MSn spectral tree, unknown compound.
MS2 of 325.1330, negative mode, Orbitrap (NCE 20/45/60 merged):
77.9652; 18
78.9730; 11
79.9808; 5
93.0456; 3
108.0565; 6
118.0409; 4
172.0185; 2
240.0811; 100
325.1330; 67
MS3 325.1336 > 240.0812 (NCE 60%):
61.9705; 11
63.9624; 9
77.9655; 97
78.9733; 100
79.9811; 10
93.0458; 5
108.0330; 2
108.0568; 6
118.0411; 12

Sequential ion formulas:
C14H21N4O3S- -(C4H7NO)-> C10H14N3O2S-
Give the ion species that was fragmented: [M-H]-. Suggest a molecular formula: C14H22N4O3S. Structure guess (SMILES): CC(C)NC(=O)NS(=O)(=O)c1cnccc1N1CCCCC1.
